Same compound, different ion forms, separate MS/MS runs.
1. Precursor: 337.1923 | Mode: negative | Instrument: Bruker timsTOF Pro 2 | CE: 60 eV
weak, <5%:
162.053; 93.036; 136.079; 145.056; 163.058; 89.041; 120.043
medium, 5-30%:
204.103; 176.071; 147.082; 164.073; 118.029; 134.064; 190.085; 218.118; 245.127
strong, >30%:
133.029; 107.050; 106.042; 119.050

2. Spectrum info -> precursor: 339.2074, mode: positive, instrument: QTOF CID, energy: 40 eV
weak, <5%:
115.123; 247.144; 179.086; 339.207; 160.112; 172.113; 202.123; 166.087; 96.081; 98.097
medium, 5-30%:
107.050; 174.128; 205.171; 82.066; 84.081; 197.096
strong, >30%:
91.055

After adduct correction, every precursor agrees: 338.1996 from 337.1923 as [M-H]-; 338.2001 from 339.2074 as [M+H]+.
Molecular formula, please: C21H26N2O2. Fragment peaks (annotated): from the [M-H]- precursor, 204.103 C12H14NO2-, 133.029 C8H5O2-, 119.050 C8H7O-, 107.050 C7H7O-, 106.042 C7H6O-. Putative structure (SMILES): c1cccc(CN2CCC(CN(C)C(=O)Cc3cccc(O)c3)C2)c1.
